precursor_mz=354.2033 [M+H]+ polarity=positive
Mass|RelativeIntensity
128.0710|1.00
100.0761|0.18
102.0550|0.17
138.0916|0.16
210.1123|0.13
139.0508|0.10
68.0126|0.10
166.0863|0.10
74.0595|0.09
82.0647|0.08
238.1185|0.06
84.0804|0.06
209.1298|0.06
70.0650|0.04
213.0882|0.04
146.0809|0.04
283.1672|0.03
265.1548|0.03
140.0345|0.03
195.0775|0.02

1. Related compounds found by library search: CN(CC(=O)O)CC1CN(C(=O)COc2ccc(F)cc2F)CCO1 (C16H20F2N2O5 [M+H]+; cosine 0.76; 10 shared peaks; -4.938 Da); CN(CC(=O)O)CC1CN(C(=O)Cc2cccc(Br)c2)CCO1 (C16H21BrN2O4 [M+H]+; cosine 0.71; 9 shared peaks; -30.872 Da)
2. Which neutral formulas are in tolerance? C23H25F2N (+1.5 ppm), C15H32NO6P (-2.0 ppm), C17H27N3O5 (+2.7 ppm), C14H29ClFN5O2 (-9.5 ppm); 35 CHNOPSFCl formulas within 10 ppm
3. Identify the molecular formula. C17H27N3O5
4. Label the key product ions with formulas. 210.1123 C11H16NO3+; 166.0863 C9H12NO2+; 139.0508 C6H7N2O2+; 138.0916 C8H12NO+; 128.0710 C6H10NO2+; 102.0550 C4H8NO2+; 100.0761 C5H10NO+; 68.0126 C3H2NO+
5. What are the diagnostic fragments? 100.0761 = methylene-morpholinium
6. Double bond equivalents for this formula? 6
7. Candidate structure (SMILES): CCC(CC)c1cc(C(=O)N2CCOC(CN(C)CC(=O)O)C2)on1
8. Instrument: Bruker timsTOF Pro 2
9. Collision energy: 40 eV
10. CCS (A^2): 188.5
